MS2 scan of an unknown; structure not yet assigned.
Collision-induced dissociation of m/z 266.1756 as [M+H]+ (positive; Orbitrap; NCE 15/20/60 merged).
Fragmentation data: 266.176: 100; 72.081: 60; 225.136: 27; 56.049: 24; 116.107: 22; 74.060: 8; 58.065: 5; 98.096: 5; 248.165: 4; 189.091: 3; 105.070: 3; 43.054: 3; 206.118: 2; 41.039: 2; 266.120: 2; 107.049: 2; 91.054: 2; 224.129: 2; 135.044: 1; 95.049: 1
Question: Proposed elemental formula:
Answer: C15H23NO3
Question: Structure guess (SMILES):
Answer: C=CCOc1ccccc1OCC(O)CNC(C)C
Question: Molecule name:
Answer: oxprenolol
